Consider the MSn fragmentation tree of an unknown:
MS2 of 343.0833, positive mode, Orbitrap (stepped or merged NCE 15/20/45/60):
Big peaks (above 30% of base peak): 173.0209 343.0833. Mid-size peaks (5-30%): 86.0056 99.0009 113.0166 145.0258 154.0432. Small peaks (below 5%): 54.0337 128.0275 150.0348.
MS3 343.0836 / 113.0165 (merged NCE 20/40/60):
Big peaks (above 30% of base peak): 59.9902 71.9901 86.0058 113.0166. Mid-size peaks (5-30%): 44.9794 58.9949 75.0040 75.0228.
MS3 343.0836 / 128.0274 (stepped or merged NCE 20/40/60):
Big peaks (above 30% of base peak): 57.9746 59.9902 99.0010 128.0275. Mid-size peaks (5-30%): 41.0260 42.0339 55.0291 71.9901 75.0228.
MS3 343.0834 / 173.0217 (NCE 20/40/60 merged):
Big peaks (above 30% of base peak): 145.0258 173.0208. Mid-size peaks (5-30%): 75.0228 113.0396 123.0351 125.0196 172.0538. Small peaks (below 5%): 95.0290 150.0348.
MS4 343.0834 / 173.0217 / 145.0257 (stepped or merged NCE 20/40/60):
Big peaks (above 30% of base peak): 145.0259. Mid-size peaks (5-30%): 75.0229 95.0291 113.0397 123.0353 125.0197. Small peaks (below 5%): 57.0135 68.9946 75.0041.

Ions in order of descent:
C14H14F3N4OS+, minus C10H9F3N2O gives C4H5N2S+
C14H14F3N4OS+, minus C10H8F3NO gives C4H6N3S+
C14H14F3N4OS+, minus C6H10N4S gives C8H4F3O+, minus CO gives C7H4F3+
Adduct	[M+H]+
Formula	C14H13F3N4OS
Smiles	Cc1nnc(N2CC(NC(=O)c3ccccc3C(F)(F)F)C2)s1
